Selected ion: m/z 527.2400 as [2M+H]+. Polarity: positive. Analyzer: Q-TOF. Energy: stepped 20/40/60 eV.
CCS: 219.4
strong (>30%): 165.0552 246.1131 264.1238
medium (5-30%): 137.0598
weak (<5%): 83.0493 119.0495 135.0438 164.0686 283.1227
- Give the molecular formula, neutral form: C14H17NO4
- Which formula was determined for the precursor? C28H35N2O8+
- Elucidated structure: COc1cc(CNC(=O)C2CC2C)ccc1C(=O)O
- Name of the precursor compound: 2-methoxy-4-{[(2-methylcyclopropyl)formamido]methyl}benzoic acid
